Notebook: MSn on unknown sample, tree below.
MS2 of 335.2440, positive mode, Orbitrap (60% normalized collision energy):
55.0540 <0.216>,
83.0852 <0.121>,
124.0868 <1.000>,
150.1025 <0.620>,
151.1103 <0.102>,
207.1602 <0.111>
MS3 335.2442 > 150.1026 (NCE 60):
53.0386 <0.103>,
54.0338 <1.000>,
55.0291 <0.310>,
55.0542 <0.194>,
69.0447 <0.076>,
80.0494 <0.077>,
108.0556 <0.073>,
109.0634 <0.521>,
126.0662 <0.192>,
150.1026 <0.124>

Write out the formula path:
C18H31N4O2+ -(C10H19NO2)-> C8H12N3+
Q: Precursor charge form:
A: [M+H]+
Q: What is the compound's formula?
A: C18H30N4O2
Q: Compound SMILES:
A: CCC(OC1CCCCC1)C(=O)NC(C)c1nnc2n1CCCC2
